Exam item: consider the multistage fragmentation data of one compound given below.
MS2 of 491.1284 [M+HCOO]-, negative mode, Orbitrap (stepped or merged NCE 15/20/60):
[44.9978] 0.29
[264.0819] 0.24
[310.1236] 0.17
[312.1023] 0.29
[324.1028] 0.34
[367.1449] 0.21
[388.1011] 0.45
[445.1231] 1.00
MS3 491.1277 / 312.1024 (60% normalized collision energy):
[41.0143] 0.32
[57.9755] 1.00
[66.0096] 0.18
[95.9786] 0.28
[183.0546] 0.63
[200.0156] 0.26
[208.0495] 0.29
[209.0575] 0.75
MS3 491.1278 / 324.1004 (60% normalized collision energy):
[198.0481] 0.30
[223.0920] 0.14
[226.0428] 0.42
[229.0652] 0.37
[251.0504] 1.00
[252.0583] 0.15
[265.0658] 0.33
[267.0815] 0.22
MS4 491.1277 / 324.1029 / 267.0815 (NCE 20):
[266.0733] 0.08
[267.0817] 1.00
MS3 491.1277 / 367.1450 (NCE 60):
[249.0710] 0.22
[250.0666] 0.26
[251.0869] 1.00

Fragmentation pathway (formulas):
C23H24FN2O7S-, minus C2H4O4S gives C21H20FN2O3-
Q: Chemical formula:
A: C22H23FN2O5S
Q: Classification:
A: Phenylpropanoids and polyketides / 2-arylbenzofuran flavonoids
Q: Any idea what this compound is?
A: Nesbuvir
Q: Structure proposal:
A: CNC(=O)c1c(-c2ccc(F)cc2)oc2cc(N(CCO)S(C)(=O)=O)c(C3CC3)cc12
